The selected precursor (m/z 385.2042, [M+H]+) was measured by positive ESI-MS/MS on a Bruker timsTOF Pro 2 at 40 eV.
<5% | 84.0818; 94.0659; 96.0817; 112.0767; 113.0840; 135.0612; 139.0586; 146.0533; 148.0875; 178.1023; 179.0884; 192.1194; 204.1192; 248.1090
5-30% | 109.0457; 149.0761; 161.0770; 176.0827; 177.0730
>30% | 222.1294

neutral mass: 384.1962
candidate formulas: C21H25FN4O2 (+2.0 ppm), C17H33FO6S (-3.3 ppm), C14H30FN4O5P (+8.2 ppm), C11H29ClN10OS (+8.9 ppm); 68 CHNOPSFCl formulas within 10 ppm
formula: C21H25FN4O2
fragments: 222.1294 C13H17FNO+, 161.0770 C11H10F+, 109.0457 C7H6F+
rdbe: 11
smiles: Cc1c(-c2cc(CN3CCC(CO)(Cc4ccc(F)cc4)C3)on2)cnn1C
